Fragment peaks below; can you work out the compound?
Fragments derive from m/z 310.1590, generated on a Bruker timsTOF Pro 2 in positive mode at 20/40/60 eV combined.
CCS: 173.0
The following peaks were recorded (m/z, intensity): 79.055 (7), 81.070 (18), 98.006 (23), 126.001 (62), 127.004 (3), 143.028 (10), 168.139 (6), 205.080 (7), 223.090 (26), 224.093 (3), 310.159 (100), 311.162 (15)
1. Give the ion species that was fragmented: [M+H]+
2. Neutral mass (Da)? 309.1511
3. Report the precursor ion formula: C15H24N3O2S+
4. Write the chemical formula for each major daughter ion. 223.090 C11H15N2OS+, 143.028 C5H7N2OS+, 126.001 C5H4NOS+, 98.006 C4H4NS+, 81.070 C6H9+
5. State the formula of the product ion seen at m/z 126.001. C5H4NOS+
6. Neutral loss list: C4H9NO (morpholine) to 223.090
7. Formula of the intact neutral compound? C15H23N3O2S
8. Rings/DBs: 6
9. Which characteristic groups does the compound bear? amide; tertiary amine; morpholine
10. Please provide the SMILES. Cc1cc(C(=O)NC2CC(N3CCOCC3)C2(C)C)ns1
